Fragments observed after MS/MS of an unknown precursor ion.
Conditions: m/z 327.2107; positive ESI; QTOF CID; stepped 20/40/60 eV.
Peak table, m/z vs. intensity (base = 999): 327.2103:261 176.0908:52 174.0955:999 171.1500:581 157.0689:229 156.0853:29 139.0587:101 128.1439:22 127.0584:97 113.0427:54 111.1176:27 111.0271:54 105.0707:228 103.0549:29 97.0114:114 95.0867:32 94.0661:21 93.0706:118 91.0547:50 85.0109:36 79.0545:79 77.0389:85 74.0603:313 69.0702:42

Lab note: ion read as [M+H]+, so M = 327.2107 - 1.0073 = 326.2034 Da.
Note: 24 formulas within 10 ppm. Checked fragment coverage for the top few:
C14H31FN2O3S -1.6 ppm, 60%
C17H30N2O2S +1.9 ppm, 98%
C10H27FN8OS +6.6 ppm, 74%
C14H26N6O3 -9.9 ppm, 52%
In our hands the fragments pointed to C17H30N2O2S: +1.9 ppm, RDBE 4.
Candidate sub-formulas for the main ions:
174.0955 C8H16NOS+, loss of C9H15NO
171.1500 C9H19N2O+, loss of C8H12OS
157.0689 C8H13OS+, loss of C9H18N2O
105.0707 C8H9+, loss of C9H22N2O2S
74.0603 C3H8NO+, loss of C14H23NOS
Fragment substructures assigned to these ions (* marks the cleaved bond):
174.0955 *NC1CCOC2(CCSC2)C1
171.1500 *NC(=O)NC1CCCCCCC1
157.0689 *C1CCOC2(CCSC2)C1
Pretty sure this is C1CC2(CS1)CC(NC(=O)NC1CCCCCCC1)CCO2 - formula checks out as C17H30N2O2S.
